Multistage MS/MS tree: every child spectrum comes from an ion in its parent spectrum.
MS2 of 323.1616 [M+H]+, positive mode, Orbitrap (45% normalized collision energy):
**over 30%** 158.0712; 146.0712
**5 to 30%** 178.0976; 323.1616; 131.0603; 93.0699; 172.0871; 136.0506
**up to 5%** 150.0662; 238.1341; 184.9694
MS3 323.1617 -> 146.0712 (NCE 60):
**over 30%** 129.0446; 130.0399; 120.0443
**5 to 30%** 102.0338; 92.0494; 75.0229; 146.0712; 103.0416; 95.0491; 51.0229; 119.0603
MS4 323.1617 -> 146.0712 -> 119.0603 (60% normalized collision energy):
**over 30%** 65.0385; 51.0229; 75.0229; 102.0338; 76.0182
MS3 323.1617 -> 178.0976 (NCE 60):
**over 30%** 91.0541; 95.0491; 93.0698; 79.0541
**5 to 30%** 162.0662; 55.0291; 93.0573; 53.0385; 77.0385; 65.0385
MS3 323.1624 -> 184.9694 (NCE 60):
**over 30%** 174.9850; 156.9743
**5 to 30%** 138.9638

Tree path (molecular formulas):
C17H19N6O+ -(C9H11N3O)-> C8H8N3+ -(CHN)-> C7H7N2+
C17H19N6O+ -(C8H7N3)-> C9H12N3O+
What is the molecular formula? C17H18N6O. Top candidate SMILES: O=c1[nH]nc(C2C(C3CC3)CCN2c2ncnc3ccccc23)[nH]1.
